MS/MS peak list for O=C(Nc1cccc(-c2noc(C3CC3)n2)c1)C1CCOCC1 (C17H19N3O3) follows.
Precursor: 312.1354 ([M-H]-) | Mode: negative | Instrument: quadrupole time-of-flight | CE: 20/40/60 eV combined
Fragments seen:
109.041 = 27% C5H5N2O-
115.031 = 5% C7H3N2-
131.049 = 4% C9H7O-
132.057 = 6% C7H6N3-
158.036 = 50% C8H4N3O-
200.083 = 7% C11H10N3O-
244.110 = 16% C13H14N3O2-
312.136 = 100% C17H18N3O3-
